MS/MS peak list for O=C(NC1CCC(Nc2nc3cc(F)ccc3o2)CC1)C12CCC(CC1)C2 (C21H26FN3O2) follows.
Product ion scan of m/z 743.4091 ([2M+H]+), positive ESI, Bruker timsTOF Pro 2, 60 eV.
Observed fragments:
[[372.2082, 202] [221.1696, 29] [220.1704, 1000] [140.1082, 65]]
